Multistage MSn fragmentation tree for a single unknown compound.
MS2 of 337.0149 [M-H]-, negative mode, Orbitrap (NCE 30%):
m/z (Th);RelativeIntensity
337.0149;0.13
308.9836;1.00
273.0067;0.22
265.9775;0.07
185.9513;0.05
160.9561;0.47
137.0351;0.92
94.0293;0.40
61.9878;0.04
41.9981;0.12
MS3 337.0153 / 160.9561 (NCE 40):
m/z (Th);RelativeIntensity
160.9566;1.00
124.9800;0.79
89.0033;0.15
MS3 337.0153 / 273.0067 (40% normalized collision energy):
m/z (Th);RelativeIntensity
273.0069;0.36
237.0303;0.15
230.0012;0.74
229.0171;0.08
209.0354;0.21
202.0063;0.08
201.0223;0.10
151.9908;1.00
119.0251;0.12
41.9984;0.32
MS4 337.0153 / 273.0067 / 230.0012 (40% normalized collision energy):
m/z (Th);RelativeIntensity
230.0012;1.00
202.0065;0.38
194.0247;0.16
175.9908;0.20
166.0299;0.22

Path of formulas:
C15H11Cl2N2O3-, minus C9H8N2O2 gives C6H3Cl2O-
C15H11Cl2N2O3-, minus C2H5Cl gives C13H6ClN2O3-, minus CHNO gives C12H5ClNO2-
1. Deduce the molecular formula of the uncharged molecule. C15H12Cl2N2O3
2. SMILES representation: O=C(NC1CCOc2c1ccc(Cl)c2Cl)c1cccc(=O)[nH]1
